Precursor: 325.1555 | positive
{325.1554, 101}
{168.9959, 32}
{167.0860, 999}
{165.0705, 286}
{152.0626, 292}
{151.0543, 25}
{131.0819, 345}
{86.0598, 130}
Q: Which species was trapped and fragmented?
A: [M+H]+
Q: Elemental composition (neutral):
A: C19H20N2O3
Q: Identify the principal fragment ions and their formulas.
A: 167.0860 C13H11+, 165.0705 C13H9+, 131.0819 C5H11N2O2+, 86.0598 C4H8NO+
Q: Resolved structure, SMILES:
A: NC(=O)C1CN(C(=O)C(c2ccccc2)c2ccccc2)CCO1
Q: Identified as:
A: 4-(2,2-diphenylacetyl)morpholine-2-carboxamide
Q: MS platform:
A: Bruker timsTOF Pro 2
Q: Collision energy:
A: 20/40/60 eV combined
Q: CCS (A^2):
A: 173.2
